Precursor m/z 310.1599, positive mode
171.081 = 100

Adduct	[M+H]+
Formula	C20H20FNO
Fragments	171.081 C12H11O+
Smiles	COc1ccc2ccccc2c1CNCCc1ccccc1F
Instrument	Orbitrap ID-X
Collision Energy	NCE 15%
